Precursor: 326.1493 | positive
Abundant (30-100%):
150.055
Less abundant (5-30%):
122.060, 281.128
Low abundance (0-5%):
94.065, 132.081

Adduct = [M+H]+
Candidate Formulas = C16H21F2N3S (-1.2 ppm), C18H19N3O3 (-1.9 ppm), C8H20ClF4N7 (+4.7 ppm); 21 CHNOPSFCl formulas within 5 ppm
Formula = C18H19N3O3
Precursor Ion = C18H20N3O3+
Fragments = 281.128 C17H17N2O2+; 150.055 C8H8NO2+; 122.060 C7H8NO+
Smiles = Cc1nc(C2CC2)oc1C(=O)N1Cc2ccccc2CC1C(N)=O
Instrument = Orbitrap ID-X
Collision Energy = NCE 30%
